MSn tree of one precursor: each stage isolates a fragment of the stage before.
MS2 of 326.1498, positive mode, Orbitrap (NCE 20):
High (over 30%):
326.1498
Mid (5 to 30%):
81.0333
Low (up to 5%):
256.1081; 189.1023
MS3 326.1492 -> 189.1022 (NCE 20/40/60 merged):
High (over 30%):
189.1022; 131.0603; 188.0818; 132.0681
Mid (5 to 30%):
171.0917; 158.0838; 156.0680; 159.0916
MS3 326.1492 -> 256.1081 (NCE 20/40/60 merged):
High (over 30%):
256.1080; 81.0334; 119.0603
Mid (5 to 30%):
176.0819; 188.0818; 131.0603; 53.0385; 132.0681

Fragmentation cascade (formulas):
C18H20N3O3+ -(C7H7NO2)-> C11H13N2O+
C18H20N3O3+ -(C4H6O)-> C14H14N3O2+
{"adduct": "[M+H]+", "formula": "C18H19N3O3", "smiles": "O=C(Cn1c(C2CCCO2)nc2ccccc21)NCc1ccco1"}
